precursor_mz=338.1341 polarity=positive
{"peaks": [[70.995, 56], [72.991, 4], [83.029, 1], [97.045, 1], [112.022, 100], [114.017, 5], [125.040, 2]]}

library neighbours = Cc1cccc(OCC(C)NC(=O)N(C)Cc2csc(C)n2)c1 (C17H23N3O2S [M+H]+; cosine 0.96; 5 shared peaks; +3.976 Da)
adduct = [M+H]+
candidate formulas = C18H24ClNOS (+0.3 ppm), C8H22ClF2N7OS (+1.5 ppm), C16H20FN3O2S (+2.4 ppm), C14H28NO2PS2 (-9.1 ppm); 59 CHNOPSFCl formulas within 10 ppm
formula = C16H20FN3O2S
fragments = 112.022 C5H6NS+
smiles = Cc1nc(CN(C)C(=O)NC(C)COc2ccccc2F)cs1
name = 1-[1-(2-fluorophenoxy)propan-2-yl]-3-methyl-3-[(2-methyl-1,3-thiazol-4-yl)methyl]urea
instrument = Bruker timsTOF Pro 2
collision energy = 60 eV
ccs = 175.1
